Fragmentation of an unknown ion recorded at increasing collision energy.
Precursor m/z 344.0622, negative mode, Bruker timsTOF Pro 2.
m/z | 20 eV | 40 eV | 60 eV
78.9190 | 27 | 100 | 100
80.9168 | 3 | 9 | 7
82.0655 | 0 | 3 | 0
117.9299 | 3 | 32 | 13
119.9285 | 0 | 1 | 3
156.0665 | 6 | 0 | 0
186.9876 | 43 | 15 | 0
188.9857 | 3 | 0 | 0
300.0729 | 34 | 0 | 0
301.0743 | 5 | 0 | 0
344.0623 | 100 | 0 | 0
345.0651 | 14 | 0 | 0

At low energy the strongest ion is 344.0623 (C13H19BrN3O3-), but at high energy 78.9190 (Br-) outgrows it.
adduct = [M-H]-
formula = C13H20BrN3O3
smiles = CCC(C)C(NC(=O)c1[nH]nc(C(C)C)c1Br)C(=O)O
name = (2S,3S)-2-{[4-bromo-3-(propan-2-yl)-1H-pyrazol-5-yl]formamido}-3-methylpentanoic acid
